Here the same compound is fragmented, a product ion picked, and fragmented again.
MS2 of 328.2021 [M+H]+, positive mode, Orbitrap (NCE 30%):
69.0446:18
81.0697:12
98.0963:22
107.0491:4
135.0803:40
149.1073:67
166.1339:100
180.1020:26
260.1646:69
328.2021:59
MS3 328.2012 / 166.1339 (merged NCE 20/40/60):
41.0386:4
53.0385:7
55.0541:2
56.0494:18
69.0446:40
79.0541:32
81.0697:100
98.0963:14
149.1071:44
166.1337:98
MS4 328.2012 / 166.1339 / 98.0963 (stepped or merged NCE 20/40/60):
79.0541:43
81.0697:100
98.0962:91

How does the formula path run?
C19H26N3O2+, minus C10H10O2 gives C9H16N3+, minus C3H4N2 gives C6H12N+
1. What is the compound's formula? C19H25N3O2
2. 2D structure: c1ccn(C2CCC(NC(=O)Cc3ccc(OCC)cc3)CC2)n1
